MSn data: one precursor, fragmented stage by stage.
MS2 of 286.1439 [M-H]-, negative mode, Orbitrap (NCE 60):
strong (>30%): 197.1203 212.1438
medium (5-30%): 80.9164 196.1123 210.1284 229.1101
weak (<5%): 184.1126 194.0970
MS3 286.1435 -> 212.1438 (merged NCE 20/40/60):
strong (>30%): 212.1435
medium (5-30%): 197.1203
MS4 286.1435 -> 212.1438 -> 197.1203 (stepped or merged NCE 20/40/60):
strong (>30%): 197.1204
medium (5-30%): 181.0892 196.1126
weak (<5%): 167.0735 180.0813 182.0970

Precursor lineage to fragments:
C17H20NO3- -(C2H2O3)-> C15H18N- -(CH3)-> C14H15N-
1. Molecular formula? C17H21NO3
2. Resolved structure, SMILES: CCc1cccc2c3c([nH]c12)C(CC)(CC(=O)O)OCC3
3. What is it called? etodolac
